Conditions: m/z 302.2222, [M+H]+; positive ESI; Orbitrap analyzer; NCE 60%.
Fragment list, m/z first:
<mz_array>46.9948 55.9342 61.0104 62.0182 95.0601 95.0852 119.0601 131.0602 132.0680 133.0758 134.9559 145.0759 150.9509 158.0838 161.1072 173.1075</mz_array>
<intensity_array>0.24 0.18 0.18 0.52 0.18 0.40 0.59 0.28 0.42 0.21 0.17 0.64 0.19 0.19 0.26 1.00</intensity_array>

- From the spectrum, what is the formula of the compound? C18H27N3O
- Enter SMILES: CCCn1c(CNCC2(O)CCCCC2)nc2ccccc21
